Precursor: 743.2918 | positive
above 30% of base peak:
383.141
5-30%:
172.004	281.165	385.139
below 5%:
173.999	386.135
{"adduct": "[2M+Na]+", "neutral_mass": "360.1508", "formula": "C19H24N2O3S", "precursor_ion": "C38H48N4NaO6S2+", "fragments": "281.165 C18H21N2O+, 172.004 C4H7NNaO3S+", "groups": "sulfone, urea, benzene ring, piperidine", "smiles": "CS(=O)(=O)CCNC(=O)N1CCC(c2cccc3ccccc23)CC1", "instrument": "Bruker timsTOF Pro 2", "collision_energy": "60 eV", "ccs": "266.7"}
